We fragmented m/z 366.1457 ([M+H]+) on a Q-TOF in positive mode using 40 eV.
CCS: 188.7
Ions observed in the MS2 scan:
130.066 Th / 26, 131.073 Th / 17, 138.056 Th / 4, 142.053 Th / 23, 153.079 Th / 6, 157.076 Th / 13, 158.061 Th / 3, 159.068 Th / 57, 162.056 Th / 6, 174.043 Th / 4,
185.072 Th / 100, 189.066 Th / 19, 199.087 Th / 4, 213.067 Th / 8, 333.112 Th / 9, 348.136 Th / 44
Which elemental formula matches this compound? C20H19N3O4. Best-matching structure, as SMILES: COc1ccc(NC(=O)c2nn(-c3ccc(C)cc3)ccc2=O)c(OC)c1.
